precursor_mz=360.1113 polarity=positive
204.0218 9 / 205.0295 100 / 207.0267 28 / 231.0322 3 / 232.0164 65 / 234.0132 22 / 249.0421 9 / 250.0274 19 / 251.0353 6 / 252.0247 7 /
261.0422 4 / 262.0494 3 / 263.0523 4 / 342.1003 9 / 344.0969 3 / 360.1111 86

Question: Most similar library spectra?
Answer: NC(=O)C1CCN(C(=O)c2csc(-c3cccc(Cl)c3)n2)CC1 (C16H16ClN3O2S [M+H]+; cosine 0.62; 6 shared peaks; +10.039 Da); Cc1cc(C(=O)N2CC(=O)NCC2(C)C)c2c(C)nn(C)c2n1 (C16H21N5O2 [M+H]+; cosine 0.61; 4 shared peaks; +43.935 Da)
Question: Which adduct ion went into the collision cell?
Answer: [M+H]+
Question: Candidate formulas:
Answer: C9H11F6N9 (-0.4 ppm), C18H18ClN3O3 (+1.0 ppm), C10H19ClF5N3O3 (+1.4 ppm), C10H16F3N5O6 (-3.5 ppm); 91 CHNOPSFCl formulas within 10 ppm
Question: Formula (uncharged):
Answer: C18H18ClN3O3
Question: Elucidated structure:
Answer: O(c1ccncc1)c1ccc(C(=O)NCC2CCCC(=O)N2)cc1Cl
Question: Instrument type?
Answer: Bruker timsTOF Pro 2
Question: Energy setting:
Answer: 40 eV
Question: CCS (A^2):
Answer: 185.1
